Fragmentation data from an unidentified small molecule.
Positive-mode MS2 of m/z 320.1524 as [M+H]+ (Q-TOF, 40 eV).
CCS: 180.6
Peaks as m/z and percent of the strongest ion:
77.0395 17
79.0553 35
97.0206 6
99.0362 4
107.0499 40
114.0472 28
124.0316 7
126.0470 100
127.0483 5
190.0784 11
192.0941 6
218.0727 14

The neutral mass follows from [M+H]+ as 320.1524 - 1.0073 = 319.1451 Da.
Formula: C15H18FN5O2, +2.1 ppm, RDBE 9 (one of 34 candidates at 10 ppm).
Going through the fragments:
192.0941 C10H11FN3+, loss of C5H8N2O2
190.0784 C10H9FN3+, loss of C5H10N2O2
126.0470 C5H5FN3+, loss of C10H14N2O2
124.0316 C5H3FN3+, loss of C10H16N2O2
114.0472 C4H5FN3+, loss of C11H14N2O2
99.0362 C4H4FN2+, loss of C11H15N3O2
97.0206 C4H2FN2+, loss of C11H17N3O2
Bond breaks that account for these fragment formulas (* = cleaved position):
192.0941 *C1CC(*)C(CNc2ncc(F)cn2)C1
190.0784 *C1CC(*)C(CNc2ncc(F)cn2)C1
126.0470 *CNc1ncc(F)cn1
124.0316 *CNc1ncc(F)cn1
Matched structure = (1R,2R,4S)-4-(3-cyclopropyl-1,2,4-oxadiazol-5-yl)-2-{[(5-fluoropyrimidin-2-yl)amino]methyl}cyclopentan-1-ol, C15H18FN5O2, OC1CC(c2nc(C3CC3)no2)CC1CNc1ncc(F)cn1
